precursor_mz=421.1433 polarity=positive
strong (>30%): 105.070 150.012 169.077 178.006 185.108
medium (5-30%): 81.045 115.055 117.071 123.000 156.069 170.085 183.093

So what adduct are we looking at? [M+H]+
Neutral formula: C23H21ClN4O2
Which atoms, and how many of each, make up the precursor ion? C23H22ClN4O2+
What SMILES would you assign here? Cc1onc(-c2ccccc2Cl)c1C(=O)NCc1nccn1CCc1ccccc1
Which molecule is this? 3-(2-chlorophenyl)-5-methyl-N-{[1-(2-phenylethyl)-1H-imidazol-2-yl]methyl}-1,2-oxazole-4-carboxamide
Instrument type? Bruker timsTOF Pro 2
Energy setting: 60 eV
CCS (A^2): 193.5
